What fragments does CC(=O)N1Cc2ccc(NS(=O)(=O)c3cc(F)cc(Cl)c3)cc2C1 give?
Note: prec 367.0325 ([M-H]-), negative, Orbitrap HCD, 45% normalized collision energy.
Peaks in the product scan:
367.0320	45
303.0701	94
261.0592	20
259.0438	8
223.0669	10
175.0870	100
174.0790	12
144.9855	23
